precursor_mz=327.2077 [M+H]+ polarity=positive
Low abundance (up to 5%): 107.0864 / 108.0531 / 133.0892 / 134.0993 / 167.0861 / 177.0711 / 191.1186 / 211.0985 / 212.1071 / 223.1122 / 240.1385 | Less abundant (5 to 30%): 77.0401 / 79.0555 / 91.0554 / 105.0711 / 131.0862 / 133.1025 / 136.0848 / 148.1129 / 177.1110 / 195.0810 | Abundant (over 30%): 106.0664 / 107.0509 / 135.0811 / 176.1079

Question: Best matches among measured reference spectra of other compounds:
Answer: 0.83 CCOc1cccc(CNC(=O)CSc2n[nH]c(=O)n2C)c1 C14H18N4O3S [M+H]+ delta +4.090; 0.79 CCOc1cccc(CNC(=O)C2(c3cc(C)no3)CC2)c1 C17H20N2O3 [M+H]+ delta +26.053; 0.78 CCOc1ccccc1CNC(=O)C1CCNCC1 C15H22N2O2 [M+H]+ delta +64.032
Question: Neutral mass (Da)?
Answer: 326.1994
Question: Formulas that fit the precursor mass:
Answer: C20H26N2O2 (+3.1 ppm), C12H31ClN6S (-4.7 ppm), C15H27ClN6 (+5.7 ppm), C14H31ClN2O4 (+9.8 ppm); 27 CHNOPSFCl formulas within 10 ppm
Question: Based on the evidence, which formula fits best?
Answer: C20H26N2O2
Question: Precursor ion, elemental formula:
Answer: C20H27N2O2+
Question: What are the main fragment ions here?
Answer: 176.1079 C11H14NO+, 148.1129 C10H14N+, 135.0811 C9H11O+, 107.0509 C7H7O+, 106.0664 C7H8N+, 105.0711 C8H9+, 91.0554 C7H7+, 79.0555 C6H7+
Question: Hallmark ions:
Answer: 91.0554 = benzyl/tropylium; 77.0401 = phenyl
Question: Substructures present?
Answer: amide, secondary amine, benzene ring
Question: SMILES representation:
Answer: CCOc1cccc(CNCc2cccc(NC(=O)C(C)C)c2)c1
Question: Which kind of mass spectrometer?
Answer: Bruker timsTOF Pro 2
Question: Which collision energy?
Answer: 40 eV
Question: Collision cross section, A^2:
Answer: 190.5
